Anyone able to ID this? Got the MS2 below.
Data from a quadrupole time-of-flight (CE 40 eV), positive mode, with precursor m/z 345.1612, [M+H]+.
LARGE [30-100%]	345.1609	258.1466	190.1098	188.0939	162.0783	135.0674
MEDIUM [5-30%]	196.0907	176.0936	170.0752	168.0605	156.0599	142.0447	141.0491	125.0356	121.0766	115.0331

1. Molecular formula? C15H20N8S
2. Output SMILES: c1cc(N2CCCN(c3nc(CC)ns3)CC2)nn2c(C)nnc12
3. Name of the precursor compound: 1-(3-ethyl-1,2,4-thiadiazol-5-yl)-4-{3-methyl-[1,2,4]triazolo[4,3-b]pyridazin-6-yl}-1,4-diazepane
